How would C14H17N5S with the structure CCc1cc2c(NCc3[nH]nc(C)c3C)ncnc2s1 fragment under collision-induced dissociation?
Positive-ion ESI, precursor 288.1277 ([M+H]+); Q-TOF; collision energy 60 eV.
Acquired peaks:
180.0593 = 0.14 = C8H10N3S+
165.0364 = 0.43 = C7H7N3S+
164.0273 = 0.03 = C7H6N3S+
163.0332 = 0.27 = C8H7N2S+
148.0095 = 0.17 = C7H4N2S+
138.0257 = 0.05
137.0183 = 0.03 = C6H5N2S+
120.9986 = 0.07
109.0768 = 1.00 = C6H9N2+
109.0113 = 0.04
92.0504 = 0.03 = C6H6N+
82.0663 = 0.04
CCS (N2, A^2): 171.0
